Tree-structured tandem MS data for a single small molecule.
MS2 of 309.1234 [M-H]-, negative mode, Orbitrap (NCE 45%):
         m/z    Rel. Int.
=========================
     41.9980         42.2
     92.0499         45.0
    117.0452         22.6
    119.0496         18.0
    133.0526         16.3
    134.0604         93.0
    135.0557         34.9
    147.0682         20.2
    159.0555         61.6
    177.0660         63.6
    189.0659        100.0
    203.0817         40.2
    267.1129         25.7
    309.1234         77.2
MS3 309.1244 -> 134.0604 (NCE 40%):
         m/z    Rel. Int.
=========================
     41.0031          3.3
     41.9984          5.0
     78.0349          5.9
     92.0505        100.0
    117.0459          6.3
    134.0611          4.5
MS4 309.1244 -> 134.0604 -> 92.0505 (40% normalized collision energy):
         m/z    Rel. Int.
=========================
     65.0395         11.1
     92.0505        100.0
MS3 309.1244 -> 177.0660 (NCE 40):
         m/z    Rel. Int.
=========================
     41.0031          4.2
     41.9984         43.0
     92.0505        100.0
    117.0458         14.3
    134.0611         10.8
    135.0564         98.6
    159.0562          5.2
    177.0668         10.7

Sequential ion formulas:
C18H17N2O3- -(C10H9NO2)-> C8H8NO- -(C2H2O)-> C6H6N-
C18H17N2O3- -(C9H8O)-> C9H9N2O2-
formula: C18H18N2O3
smiles: CC(=O)Nc1ccc(C(=O)NCC2COc3ccccc32)cc1
